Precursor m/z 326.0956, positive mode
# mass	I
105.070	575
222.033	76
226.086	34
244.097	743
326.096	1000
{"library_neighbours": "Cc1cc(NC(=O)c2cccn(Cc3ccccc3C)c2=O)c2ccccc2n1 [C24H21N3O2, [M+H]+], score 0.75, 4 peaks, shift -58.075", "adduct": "[M+H]+", "candidate_formulas": "C17H15N3O2S (-0.5 ppm), C9H17ClFN7OS (-1.4 ppm), C12H18F2NO5P (-2.3 ppm), C14H13F2N3O4 (+2.8 ppm), C11H21Cl2N5S (-3.5 ppm); 33 CHNOPSFCl formulas within 5 ppm", "formula": "C17H15N3O2S", "smiles": "c1cc(C)ccc1Cn1cccc(C(=O)Nc2nccs2)c1=O", "instrument": "Orbitrap ID-X", "collision_energy": "NCE 20"}
